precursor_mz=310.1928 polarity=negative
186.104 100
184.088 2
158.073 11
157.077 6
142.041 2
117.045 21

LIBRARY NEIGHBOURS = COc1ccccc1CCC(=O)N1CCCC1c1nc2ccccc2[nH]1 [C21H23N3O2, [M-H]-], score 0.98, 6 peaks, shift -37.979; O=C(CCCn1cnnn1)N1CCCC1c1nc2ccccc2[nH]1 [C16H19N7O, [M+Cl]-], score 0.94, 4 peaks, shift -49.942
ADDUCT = [M-H]-
CANDIDATE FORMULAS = C11H27ClFN7 (+0.1 ppm), C19H25N3O (+1.0 ppm), C16H26FN3O2 (-2.7 ppm), C14H25F4N3 (+5.2 ppm); 16 CHNOPSFCl formulas within 10 ppm
FORMULA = C19H25N3O
FRAGMENTS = 186.104 C11H12N3-, 158.073 C9H8N3-, 157.077 C10H9N2-, 117.045 C7H5N2-
SMILES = O=C(CCC1CCCC1)N1CCCC1c1nc2ccccc2[nH]1
INSTRUMENT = Bruker timsTOF Pro 2
COLLISION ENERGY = 40 eV
CCS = 176.4
